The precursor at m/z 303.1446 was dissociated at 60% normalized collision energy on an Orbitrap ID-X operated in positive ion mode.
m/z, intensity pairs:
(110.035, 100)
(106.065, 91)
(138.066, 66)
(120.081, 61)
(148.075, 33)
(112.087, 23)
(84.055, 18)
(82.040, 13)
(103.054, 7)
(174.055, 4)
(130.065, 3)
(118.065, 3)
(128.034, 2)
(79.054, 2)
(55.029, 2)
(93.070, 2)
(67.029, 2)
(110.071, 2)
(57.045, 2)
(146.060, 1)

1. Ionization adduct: [M+H]+
2. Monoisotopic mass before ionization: 302.1379
3. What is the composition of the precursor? C15H19N4O3+
4. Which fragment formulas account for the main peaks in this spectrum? 138.066 C6H8N3O+, 110.035 C4H4N3O+, 106.065 C7H8N+
5. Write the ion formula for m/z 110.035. C4H4N3O+
6. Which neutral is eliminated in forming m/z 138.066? C9H11NO2
7. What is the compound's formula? C15H18N4O3
8. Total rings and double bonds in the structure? 9
9. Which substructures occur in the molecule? carboxylic acid, urea, benzene ring, pyrazole
10. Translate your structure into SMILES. CCn1ccc(NC(=O)Nc2cccc(CCC(=O)O)c2)n1
